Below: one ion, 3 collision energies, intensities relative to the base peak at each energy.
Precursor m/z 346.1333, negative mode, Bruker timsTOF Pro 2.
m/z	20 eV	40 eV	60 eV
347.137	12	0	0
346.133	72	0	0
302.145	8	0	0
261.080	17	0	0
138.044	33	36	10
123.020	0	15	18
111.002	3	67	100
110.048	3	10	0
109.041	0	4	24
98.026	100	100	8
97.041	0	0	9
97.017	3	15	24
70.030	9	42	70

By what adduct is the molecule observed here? [M-H]-
Major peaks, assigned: 123.020 C5H3N2O2-, 111.002 C6H4Cl-, 109.041 C5H5N2O-, 70.030 C3H4NO-
Best-fit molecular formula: C18H22ClN3O2
Annotation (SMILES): N(C(=O)N1CCCCCC1c1ccc(Cl)cc1)c1c(C)noc1C
